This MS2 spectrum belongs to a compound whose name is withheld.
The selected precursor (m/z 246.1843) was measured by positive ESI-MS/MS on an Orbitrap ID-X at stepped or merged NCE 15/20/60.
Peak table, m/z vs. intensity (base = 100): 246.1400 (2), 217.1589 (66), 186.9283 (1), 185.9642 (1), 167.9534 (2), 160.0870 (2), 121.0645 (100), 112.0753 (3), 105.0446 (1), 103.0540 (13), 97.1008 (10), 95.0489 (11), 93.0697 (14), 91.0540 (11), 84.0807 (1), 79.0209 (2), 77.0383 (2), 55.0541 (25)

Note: [M+H-H2O]+ assumed; M = 246.1843 + 17.0033 = 263.1876 Da.
Candidates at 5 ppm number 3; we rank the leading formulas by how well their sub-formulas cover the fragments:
C16H25NO2 -3.6 ppm, 96%
C9H22FN7O +2.3 ppm, 19%
Peak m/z 121.0645 is consistent with C8H9O+, a subformula of C16H25NO2 but not of C9H22FN7O.
Chosen: C16H25NO2. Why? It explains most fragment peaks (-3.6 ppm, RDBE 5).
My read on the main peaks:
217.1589 C15H21O+, loss of CH3N
121.0645 C8H9O+, loss of C8H15N
103.0540 C8H7+, loss of C8H17NO
93.0697 C7H9+, loss of C9H15NO
55.0541 C4H7+, loss of C12H17NO
Explained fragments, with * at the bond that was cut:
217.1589 *CC(*)c1cccc(OCC2CCCCC2)c1
121.0645 *CC(O)c1cccc(*)c1
The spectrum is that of Emixustat, C16H25NO2, SMILES NCCC(O)c1cccc(OCC2CCCCC2)c1.
